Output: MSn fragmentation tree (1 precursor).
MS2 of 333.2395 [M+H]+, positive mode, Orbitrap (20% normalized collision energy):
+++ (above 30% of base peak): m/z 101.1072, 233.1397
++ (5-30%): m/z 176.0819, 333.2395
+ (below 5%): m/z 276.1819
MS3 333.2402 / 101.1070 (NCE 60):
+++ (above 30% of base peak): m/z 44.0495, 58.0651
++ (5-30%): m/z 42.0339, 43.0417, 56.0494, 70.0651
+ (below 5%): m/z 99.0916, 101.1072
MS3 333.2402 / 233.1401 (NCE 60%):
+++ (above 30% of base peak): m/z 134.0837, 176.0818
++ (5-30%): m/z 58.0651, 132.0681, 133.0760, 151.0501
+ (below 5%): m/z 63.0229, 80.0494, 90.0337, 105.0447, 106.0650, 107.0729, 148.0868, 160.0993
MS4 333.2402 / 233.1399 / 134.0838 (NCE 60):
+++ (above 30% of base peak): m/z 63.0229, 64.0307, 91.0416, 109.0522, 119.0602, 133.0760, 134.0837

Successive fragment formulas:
C17H29N6O+, minus C12H16N4O gives C5H13N2+
C17H29N6O+, minus C5H12N2 gives C12H17N4O+, minus C4H7N2O gives C8H10N2+
formula: C17H28N6O
smiles: n1ccc(CNC(=O)N2CCN(C)CC2)cc1N1CCN(C)CC1
